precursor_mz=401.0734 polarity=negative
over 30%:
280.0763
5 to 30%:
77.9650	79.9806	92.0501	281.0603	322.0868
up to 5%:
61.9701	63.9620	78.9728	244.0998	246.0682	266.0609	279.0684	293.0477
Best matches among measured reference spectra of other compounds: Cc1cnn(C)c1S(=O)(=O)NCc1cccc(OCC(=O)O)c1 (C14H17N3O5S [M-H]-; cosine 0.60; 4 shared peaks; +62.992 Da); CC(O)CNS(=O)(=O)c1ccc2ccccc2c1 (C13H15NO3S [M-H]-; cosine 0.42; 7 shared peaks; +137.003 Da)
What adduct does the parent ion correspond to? [M-H]-
How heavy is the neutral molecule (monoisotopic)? 402.0805
From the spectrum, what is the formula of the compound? C20H19ClN2O3S
What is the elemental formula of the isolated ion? C20H18ClN2O3S-
Fragment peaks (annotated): 79.9806 H2NO2S-; 77.9650 NO2S-; 61.9701 NOS-
Detected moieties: ketone; sulfonamide; benzene ring; aryl chloride
Report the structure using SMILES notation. CCC(=O)c1cc(-c2ccc(Cl)cc2)n(-c2ccc(S(N)(=O)=O)cc2)c1C
Instrument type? Orbitrap ID-X
Which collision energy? 60% (normalized)
